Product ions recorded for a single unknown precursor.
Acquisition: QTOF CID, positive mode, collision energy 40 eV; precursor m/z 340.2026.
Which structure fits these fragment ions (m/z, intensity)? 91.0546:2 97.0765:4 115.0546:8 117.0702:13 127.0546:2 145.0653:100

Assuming [M+H]+, what neutral mass results? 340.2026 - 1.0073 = 339.1953 Da.
Formula: C20H25N3O2, +1.9 ppm, RDBE 10 (one of 29 candidates at 10 ppm).
The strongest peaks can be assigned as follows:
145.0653 C10H9O+, loss of C10H17N3O
117.0702 C9H9+, loss of C11H17N3O2
115.0546 C9H7+, loss of C11H19N3O2
97.0765 C5H9N2+, loss of C15H17NO2
Product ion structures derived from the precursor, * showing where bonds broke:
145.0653 *CC1=Cc2ccccc2OC1
97.0765 *c1nc(C)c(C)[nH]1
The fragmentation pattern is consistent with COC1CC(c2nc(C)c(C)[nH]2)N(CC2=Cc3ccccc3OC2)C1, formula C20H25N3O2.
